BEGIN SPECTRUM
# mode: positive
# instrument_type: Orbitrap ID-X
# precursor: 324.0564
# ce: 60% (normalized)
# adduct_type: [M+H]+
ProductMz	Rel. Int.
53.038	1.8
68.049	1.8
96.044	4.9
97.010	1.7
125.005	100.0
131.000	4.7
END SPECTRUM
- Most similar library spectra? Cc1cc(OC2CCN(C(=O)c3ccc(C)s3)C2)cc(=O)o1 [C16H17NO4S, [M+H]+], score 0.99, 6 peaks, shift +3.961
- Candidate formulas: C12H16ClFNO4P (+0.5 ppm), C14H14ClN3O2S (-1.2 ppm), C10H12F2N3O5P (+2.7 ppm), C9H14ClF4N3OS (+2.8 ppm); 42 CHNOPSFCl formulas within 5 ppm
- Provide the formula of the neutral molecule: C14H14ClN3O2S
- Structure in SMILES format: Cc1csc(C(=O)N2CCC(Oc3ncc(Cl)cn3)C2)c1
